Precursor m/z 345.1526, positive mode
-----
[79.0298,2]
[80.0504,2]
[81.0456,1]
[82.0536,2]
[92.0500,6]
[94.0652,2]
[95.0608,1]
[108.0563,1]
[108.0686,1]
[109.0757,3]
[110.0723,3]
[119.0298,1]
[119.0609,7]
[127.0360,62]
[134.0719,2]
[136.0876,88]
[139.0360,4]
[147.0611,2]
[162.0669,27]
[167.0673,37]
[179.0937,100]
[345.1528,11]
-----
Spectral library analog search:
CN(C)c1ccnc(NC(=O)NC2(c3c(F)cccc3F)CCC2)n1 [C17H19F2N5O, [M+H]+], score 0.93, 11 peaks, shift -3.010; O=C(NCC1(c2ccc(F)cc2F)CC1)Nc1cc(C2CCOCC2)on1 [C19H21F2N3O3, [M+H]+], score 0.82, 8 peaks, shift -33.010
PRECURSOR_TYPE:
[M+H]+
Provide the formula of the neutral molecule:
C18H18F2N4O
What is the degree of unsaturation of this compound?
11
Groups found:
urea, benzene ring, aryl fluoride
Top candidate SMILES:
O=C(Nc1ccc(C2CC2)nn1)NC1(c2c(F)cccc2F)CCC1
Identify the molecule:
1-(6-cyclopropylpyridazin-3-yl)-3-[1-(2,6-difluorophenyl)cyclobutyl]urea
Instrument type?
Bruker timsTOF Pro 2
Which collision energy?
stepped 20/40/60 eV
Collision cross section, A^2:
179.2
